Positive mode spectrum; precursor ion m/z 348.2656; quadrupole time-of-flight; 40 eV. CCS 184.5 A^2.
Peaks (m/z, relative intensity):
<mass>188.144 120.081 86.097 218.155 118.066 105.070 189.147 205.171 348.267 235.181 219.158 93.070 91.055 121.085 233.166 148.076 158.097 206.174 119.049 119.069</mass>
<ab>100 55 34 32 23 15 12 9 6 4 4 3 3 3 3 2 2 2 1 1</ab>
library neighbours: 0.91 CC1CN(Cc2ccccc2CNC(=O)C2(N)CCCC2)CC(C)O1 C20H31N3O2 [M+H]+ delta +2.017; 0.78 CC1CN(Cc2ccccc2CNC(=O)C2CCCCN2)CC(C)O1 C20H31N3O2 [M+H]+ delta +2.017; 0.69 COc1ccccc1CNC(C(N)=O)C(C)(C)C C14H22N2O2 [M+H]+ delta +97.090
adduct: [M+H]+
neutral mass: 347.2573
candidate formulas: C20H33N3O2 (+3.0 ppm), C17H37N3O2S (-6.7 ppm), C13H30FN9O (+7.5 ppm); 10 CHNOPSFCl formulas within 10 ppm
formula: C20H33N3O2
precursor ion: C20H34N3O2+
diagnostic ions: 91.055 = benzyl/tropylium
name: 2-amino-N-({2-[(2,6-dimethylmorpholin-4-yl)methyl]phenyl}methyl)-3,3-dimethylbutanamide
smiles: CC1CN(Cc2ccccc2CNC(=O)C(N)C(C)(C)C)CC(C)O1
